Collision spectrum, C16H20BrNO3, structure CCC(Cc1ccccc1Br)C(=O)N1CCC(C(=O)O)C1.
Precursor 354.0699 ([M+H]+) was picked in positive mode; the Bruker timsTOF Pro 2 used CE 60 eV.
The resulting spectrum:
70.0654, 4 = C4H8N+; 89.0383, 15 = C7H5+; 90.0466, 33 = C7H6+; 98.0602, 15 = C5H8NO+; 116.0711, 7 = C5H10NO2+; 168.9649, 100 = C7H6Br+; 170.0812, 3 = C8H12NO3+
